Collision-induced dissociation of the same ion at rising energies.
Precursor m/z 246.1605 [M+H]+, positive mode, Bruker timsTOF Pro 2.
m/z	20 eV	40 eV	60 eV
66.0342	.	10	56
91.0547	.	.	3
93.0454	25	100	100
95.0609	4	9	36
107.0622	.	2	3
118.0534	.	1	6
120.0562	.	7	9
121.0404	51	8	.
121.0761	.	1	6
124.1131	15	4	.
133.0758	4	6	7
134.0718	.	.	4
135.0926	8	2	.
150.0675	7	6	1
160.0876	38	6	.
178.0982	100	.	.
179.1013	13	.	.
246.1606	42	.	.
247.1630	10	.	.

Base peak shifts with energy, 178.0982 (C9H12N3O+) first, then 93.0454 (C5H5N2+) at the top of the ramp.
1. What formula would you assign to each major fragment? 178.0982 C9H12N3O+, 160.0876 C9H10N3+, 124.1131 C8H14N+, 121.0404 C6H5N2O+, 95.0609 C5H7N2+, 93.0454 C5H5N2+, 66.0342 C4H4N+
2. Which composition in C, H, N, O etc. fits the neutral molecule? C14H19N3O
3. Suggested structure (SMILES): Cc1cnc(C(=O)N(C2CCCC2)C2CC2)cn1
